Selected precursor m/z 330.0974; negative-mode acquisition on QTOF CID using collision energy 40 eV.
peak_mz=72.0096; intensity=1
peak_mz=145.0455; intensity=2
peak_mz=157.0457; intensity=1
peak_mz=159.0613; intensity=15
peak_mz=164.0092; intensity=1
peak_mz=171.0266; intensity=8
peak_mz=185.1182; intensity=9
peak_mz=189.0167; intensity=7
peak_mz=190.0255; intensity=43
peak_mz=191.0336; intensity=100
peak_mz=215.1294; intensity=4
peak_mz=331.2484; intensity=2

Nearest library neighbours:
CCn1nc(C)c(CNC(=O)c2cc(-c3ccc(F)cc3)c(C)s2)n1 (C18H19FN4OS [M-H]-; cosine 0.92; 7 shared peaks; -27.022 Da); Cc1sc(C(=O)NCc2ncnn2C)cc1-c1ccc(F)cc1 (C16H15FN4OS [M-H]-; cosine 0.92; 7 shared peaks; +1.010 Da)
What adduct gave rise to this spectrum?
[M-H]-
Monoisotopic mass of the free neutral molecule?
331.1042
Which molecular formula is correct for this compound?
C18H18FNO2S
Main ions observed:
191.0336 C11H8FS-, 190.0255 C11H7FS-, 189.0167 C11H6FS-, 171.0266 C11H7S-
Which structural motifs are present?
amide, alcohol, benzene ring, thiophene, aryl fluoride
Deduced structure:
Cc1sc(C(=O)NC2C=CC(CO)C2)cc1-c1ccc(F)cc1
